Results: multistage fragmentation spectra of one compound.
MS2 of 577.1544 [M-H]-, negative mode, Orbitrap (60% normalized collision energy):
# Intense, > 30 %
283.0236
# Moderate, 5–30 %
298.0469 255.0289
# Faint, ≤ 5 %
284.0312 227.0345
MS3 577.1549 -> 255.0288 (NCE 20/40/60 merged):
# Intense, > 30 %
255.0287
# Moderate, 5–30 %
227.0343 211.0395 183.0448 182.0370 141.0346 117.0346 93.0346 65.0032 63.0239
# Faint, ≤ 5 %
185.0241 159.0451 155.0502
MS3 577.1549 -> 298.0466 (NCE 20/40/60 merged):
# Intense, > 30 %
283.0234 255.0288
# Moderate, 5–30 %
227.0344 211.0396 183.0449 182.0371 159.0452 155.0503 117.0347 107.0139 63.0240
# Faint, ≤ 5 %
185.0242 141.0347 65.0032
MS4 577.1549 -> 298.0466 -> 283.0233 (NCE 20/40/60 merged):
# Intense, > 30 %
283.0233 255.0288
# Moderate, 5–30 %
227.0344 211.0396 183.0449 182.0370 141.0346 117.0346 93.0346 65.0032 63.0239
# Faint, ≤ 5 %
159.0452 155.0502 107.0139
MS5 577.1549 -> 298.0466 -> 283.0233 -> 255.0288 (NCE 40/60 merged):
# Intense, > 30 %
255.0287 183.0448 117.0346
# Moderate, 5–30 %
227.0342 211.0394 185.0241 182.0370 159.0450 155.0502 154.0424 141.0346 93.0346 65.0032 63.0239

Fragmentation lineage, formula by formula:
C27H29O14- -(C13H22O9)-> C14H7O5-
C27H29O14- -(C11H19O8)-> C16H10O6- -(CH3)-> C15H7O6- -(CO)-> C14H7O5-
Formula	C27H30O14
Class	Phenylpropanoids and polyketides > Flavonoids > Flavonoid glycosides
Smiles	c1c(OC)cc2oc(-c3ccc(O)cc3)c(OC3OC(CO)C(O)C3OC3OC(C)C(O)C(O)C3O)c(=O)c2c1O
